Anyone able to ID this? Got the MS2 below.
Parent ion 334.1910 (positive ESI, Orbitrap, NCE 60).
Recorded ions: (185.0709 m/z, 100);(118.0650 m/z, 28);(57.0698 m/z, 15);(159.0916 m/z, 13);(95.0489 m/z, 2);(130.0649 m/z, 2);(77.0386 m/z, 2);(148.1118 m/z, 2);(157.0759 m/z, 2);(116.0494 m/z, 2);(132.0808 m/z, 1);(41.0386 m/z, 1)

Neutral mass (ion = [M+H]+): 334.1910 - 1.0073 = 333.1837 Da.
There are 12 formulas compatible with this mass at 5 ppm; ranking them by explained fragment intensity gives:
C21H23N3O -1.2 ppm, 100%
C18H24FN3O2 -4.6 ppm, 100%
C8H22F3N9O2 -3.4 ppm, 79%
C9H26F2N7O2P -4.9 ppm, 78%
Tie-break: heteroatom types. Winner C21H23N3O (-1.2 ppm, RDBE 12); runner-up C18H24FN3O2 needs more element kinds.
Explained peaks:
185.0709 C11H9N2O+, loss of C10H15N
159.0916 C10H11N2+, loss of C11H13NO
57.0698 C4H9+, loss of C17H15N3O; butyl cation
Hence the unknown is Cc1c(C(=O)Nc2ccc(C(C)(C)C)cc2)cnn1-c1ccccc1, corresponding to C21H23N3O.
